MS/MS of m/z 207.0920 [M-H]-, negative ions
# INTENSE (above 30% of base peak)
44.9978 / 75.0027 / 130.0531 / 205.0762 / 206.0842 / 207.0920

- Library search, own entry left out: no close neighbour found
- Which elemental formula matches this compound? C14H12N2
- Determine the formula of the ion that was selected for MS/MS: C14H11N2-
- What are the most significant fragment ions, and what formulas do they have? 130.0531 C8H6N2-
- Biosynthetic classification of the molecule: Alkaloids > Anthranilic acid alkaloids > Phenazine alkaloids
- Name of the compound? Bendazol
- Which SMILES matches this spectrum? c1ccc(Cc2nc3ccccc3[nH]2)cc1
- Known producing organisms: Illicium verum
- Instrument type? Orbitrap ID-X
- Collision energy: NCE 60%
